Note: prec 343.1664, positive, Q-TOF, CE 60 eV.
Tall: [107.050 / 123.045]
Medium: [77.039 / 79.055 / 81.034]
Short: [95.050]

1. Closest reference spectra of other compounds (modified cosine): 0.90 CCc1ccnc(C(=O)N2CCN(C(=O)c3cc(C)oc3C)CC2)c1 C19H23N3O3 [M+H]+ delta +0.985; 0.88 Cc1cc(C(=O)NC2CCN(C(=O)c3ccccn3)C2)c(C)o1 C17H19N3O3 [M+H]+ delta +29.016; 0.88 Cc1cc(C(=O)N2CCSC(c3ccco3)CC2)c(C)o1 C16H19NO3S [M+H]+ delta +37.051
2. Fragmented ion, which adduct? [M+H]+
3. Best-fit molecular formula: C19H22N2O4
4. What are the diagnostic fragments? 77.039 = phenyl
5. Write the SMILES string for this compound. C1CN(C(=O)c2cc(C)oc2C)CCN1C(=O)Cc1ccccc1O
6. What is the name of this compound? 1-[4-(2,5-dimethylfuran-3-carbonyl)piperazin-1-yl]-2-(2-hydroxyphenyl)ethan-1-one
